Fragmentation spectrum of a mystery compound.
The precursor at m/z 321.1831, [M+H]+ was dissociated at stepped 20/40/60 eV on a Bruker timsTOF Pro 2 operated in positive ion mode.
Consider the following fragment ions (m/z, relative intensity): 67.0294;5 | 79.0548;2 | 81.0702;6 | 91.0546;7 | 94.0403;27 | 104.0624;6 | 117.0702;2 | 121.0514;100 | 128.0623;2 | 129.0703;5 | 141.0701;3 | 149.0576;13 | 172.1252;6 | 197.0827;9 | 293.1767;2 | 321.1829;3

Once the [M+H]+ adduct is accounted for, M = 321.1831 - 1.0073 = 320.1758 Da.
Within 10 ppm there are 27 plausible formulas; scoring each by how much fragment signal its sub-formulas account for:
C15H21FN6O -0.8 ppm, 94%
C18H20N6 +2.7 ppm, 100%
C17H25ClN4 -3.0 ppm, 87%
C10H24N8O2S +4.8 ppm, 35%
C15H24N6S -7.8 ppm, 94%
Going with C18H20N6 here - most fragments fit it, +2.7 ppm off, RDBE 12.
Proposed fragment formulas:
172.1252 C13H16+, loss of C5H5N6
149.0576 C5H5N6+, loss of C13H16
129.0703 C10H9+, loss of C8H12N6
104.0624 C8H8+, loss of C10H13N6
91.0546 C7H7+, loss of C11H14N6; benzyl/tropylium
81.0702 C6H9+, loss of C12H12N6
Result: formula C18H20N6, SMILES n1nnn2ccnc(N3CC4(CCCCC4)C3c3ccccc3)c12
